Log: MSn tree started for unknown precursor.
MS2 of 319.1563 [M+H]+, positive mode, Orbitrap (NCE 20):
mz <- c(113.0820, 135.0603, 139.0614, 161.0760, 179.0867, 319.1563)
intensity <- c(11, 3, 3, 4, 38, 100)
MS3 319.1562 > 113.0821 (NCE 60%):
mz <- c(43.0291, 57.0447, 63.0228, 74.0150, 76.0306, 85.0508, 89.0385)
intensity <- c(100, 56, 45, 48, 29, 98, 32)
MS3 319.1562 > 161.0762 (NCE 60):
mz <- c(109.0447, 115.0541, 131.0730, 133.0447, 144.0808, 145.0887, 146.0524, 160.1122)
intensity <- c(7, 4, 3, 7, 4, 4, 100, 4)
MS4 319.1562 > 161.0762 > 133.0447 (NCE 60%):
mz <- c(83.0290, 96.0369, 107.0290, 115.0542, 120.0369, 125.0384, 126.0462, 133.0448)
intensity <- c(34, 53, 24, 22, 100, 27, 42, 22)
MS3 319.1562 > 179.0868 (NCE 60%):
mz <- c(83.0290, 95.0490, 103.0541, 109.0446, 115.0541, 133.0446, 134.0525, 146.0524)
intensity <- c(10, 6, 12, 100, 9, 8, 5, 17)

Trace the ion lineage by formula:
C16H20FN4O2+ -(C12H11FO2)-> C4H9N4+
C16H20FN4O2+ -(C5H10N4O2)-> C11H10F+ -(C2H4)-> C9H6F+
C16H20FN4O2+ -(C5H8N4O)-> C11H12FO+
{"formula": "C16H19FN4O2", "smiles": "CCn1cnnc1NC(=O)C1(c2cccc(F)c2)CCOCC1"}
